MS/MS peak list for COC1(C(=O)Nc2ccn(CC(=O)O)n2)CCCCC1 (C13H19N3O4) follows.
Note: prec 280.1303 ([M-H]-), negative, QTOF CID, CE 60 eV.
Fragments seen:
156.1033, int 10.6 (C8H14NO2-); 124.0773, int 100.0 (C7H10NO-); 106.0665, int 5.1 (C7H8N-)
Ion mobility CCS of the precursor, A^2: 180.0
